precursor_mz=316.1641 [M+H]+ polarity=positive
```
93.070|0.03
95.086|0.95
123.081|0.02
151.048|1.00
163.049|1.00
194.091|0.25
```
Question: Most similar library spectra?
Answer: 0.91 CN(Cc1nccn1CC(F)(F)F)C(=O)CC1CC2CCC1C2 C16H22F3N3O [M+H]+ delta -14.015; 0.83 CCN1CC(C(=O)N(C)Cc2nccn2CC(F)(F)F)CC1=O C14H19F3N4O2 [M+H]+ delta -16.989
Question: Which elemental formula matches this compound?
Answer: C15H20F3N3O
Question: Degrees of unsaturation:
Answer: 6
Question: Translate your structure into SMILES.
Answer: C(n1ccnc1CN(C)C(=O)C1CC2CCC1C2)C(F)(F)F
Question: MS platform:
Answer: Bruker timsTOF Pro 2
Question: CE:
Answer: 40 eV
Question: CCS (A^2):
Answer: 169.3
